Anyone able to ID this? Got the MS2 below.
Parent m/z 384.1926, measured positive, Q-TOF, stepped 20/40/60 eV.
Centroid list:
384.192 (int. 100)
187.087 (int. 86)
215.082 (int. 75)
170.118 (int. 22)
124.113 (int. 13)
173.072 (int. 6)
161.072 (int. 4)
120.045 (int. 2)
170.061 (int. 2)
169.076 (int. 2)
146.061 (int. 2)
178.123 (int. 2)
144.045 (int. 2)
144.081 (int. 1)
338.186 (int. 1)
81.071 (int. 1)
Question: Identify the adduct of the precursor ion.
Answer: [M+H]+
Question: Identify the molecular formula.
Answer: C21H25N3O4
Question: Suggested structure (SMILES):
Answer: O=C(O)C1CC2CCCCC2N1C(=O)CCCc1nc2ccccc2c(=O)[nH]1
